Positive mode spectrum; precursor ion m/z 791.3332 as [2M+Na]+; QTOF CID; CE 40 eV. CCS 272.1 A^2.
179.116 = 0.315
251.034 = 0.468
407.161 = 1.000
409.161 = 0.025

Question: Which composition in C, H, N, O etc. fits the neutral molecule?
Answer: C19H21FN6O2
Question: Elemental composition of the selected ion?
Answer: C38H42F2N12NaO4+
Question: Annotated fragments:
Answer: 251.034 C11H5FN4NaO+
Question: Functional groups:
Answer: tertiary amine; nitrile; urea; benzene ring; piperidine; morpholine; pyrazole
Question: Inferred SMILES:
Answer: CN1CCOC2CCN(C(=O)Nc3ccn(-c4cccc(F)c4C#N)n3)CC21
